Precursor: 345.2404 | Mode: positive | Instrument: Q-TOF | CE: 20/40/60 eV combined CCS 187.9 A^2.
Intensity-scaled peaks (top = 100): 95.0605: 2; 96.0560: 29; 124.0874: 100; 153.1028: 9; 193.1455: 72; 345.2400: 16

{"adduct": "[M+H]+", "precursor_ion": "C18H29N6O+", "fragments": "193.1455 C10H17N4+; 124.0874 C6H10N3+; 96.0560 C4H6N3+", "formula": "C18H28N6O", "groups": "tertiary amine, pyridine, pyrrolidine", "smiles": "CCn1nc(C)c(CN2CCC(Oc3ccnc(CN(C)C)c3)C2)n1"}
